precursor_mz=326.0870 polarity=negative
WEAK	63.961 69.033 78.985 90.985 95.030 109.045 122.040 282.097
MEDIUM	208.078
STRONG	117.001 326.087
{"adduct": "[M-H]-", "formula": "C15H18FNO4S", "fragments": "208.078 C11H11FNO2-; 117.001 C4H5O2S-; 109.045 C7H6F-", "smiles": "C=CCN(Cc1ccc(F)cc1C(=O)O)C1CCS(=O)(=O)C1", "instrument": "Bruker timsTOF Pro 2", "collision_energy": "20 eV", "ccs": "183.3"}
